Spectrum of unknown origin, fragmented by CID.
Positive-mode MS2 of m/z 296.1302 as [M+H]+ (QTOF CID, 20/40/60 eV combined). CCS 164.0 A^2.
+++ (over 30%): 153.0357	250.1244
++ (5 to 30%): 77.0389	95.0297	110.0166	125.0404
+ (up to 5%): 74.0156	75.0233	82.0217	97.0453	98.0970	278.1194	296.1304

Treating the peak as [M+H]+ leaves a neutral of 296.1302 - 1.0073 = 295.1229 Da.
26 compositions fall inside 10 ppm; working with C15H18FNO4 (+3.2 ppm; RDBE 7).
Going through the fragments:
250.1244 C14H17FNO2+, loss of formic acid (or H2O + CO) (CH2O2)
153.0357 C8H6FO2+, loss of C7H13NO2
125.0404 C7H6FO+, loss of C8H13NO3
110.0166 C6H3FO+, loss of C9H16NO3
98.0970 C6H12N+, loss of C9H7FO4
95.0297 C6H4F+, loss of C9H15NO4
77.0389 C6H5+, loss of C9H14FNO4; phenyl
Each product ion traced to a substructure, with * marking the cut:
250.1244 *C1(NC(=O)c2cccc(OC)c2F)CCCCC1
153.0357 *C(=O)c1cccc(OC)c1F
125.0404 *c1cccc(OC)c1F
110.0166 *Oc1cccc(*)c1F
We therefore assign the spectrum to COc1cccc(C(=O)NC2(C(=O)O)CCCCC2)c1F, a compound of formula C15H18FNO4.
